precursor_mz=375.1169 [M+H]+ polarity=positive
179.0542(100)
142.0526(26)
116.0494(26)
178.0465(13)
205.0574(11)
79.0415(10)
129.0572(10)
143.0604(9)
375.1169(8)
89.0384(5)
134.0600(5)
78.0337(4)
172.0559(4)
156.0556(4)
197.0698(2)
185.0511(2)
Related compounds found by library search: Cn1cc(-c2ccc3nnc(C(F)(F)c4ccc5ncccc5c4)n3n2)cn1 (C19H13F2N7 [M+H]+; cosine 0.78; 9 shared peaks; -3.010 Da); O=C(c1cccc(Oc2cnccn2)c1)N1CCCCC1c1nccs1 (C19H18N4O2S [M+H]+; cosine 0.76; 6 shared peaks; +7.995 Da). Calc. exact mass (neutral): 374.1092. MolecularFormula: C20H12F2N6. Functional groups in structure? benzene ring, pyridine. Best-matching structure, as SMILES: FC(F)(c1ccc2ncccc2c1)c1nnc2ccc(-c3ccncc3)nn12. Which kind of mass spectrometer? Orbitrap ID-X. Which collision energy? NCE 60%.
